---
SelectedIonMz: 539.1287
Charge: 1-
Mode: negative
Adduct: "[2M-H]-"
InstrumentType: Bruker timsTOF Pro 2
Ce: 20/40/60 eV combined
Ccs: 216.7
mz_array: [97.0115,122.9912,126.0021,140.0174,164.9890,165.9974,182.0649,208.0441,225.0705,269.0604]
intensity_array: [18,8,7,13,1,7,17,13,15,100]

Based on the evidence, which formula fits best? C11H14N2O4S. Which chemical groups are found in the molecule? carboxylic acid; amide; thiophene. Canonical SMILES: CCCN(CC(=O)O)C(=O)c1ccc(C(N)=O)s1. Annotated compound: 2-[1-(5-carbamoylthiophen-2-yl)-N-propylformamido]acetic acid.
